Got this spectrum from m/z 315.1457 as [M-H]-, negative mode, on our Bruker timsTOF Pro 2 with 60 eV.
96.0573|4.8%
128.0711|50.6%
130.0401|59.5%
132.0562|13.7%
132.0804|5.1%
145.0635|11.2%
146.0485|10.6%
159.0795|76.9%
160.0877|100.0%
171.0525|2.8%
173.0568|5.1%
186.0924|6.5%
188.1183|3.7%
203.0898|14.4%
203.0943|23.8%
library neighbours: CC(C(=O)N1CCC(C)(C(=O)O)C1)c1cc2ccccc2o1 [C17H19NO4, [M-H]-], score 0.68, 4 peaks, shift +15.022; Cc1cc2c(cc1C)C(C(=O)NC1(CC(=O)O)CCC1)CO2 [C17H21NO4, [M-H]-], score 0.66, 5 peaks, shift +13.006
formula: C16H20N4O3
fragments: 203.0943 C10H11N4O-; 160.0877 C9H10N3-; 128.0711 C6H10NO2-
groups: carboxylic acid; amide; pyrrolidine; pyrazole; pyrimidine
smiles: Cc1cc(C)n2nc(C)c(C(=O)N3CCC(C)(C(=O)O)C3)c2n1
